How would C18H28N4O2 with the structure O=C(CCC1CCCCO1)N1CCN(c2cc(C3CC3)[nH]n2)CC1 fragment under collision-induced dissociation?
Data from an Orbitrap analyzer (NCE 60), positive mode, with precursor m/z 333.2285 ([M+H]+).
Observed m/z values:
55.0178 10
55.0543 9
57.0335 8
67.0542 27
71.0491 5
79.0542 13
81.0698 68
85.0284 25
93.0699 6
95.0855 47
97.0648 32
122.0713 6
123.0804 13
150.1026 100
191.1292 10
193.1449 86
